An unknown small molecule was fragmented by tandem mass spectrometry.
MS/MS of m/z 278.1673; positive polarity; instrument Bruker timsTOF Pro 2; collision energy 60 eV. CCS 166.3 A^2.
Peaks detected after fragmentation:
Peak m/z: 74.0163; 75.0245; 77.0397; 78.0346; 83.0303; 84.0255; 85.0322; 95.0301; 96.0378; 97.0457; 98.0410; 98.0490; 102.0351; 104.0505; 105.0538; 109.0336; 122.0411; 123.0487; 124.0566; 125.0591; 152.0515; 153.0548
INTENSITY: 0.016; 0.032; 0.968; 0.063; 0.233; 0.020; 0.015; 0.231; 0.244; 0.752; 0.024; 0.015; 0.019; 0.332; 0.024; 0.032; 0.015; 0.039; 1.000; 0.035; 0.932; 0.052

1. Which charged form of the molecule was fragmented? [M+H]+
2. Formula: C15H20FN3O
3. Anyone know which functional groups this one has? amide, secondary amine, aniline nitrogen, benzene ring, piperidine, pyrrolidine, aryl fluoride
4. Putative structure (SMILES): CNc1ccc(C(=O)N2CCCC3CNCC32)cc1F
